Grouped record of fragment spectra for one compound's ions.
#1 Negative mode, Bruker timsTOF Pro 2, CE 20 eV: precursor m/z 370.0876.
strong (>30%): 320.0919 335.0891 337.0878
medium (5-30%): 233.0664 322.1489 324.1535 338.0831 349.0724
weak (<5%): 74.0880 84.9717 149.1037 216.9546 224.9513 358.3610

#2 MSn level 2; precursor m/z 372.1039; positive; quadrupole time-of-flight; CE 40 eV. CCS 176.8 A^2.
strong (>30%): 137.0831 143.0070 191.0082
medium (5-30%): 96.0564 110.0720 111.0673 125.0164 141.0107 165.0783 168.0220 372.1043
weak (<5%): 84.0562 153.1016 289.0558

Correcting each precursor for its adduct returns 371.0949 from 370.0876 as [M-H]-; 371.0966 from 372.1039 as [M+H]+.
- Suggest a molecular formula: C15H16ClF2N5O2
- Fragment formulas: from the [M+H]+ precursor, 289.0558 C12H12ClF2N2O2+; 191.0082 C8H6ClF2O+; 141.0107 C7H6ClO+
- Please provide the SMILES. Cc1nnc2n1CC(C(=O)NCc1c(Cl)cccc1OC(F)F)NC2
